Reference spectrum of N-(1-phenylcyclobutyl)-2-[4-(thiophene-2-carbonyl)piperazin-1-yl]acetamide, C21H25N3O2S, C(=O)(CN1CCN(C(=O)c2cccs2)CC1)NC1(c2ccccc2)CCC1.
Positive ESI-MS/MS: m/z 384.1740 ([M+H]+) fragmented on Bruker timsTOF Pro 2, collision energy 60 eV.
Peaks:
|Product m/z|Abundance|
|:---|:---|
|77.0394|9|
|82.9956|3|
|91.0549|83|
|99.0922|3|
|103.0547|70|
|110.9904|100|
|115.0549|8|
|116.0625|17|
|128.0627|2|
|129.0704|12|
|131.0859|30|
|154.0328|4|
CCS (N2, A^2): 198.3
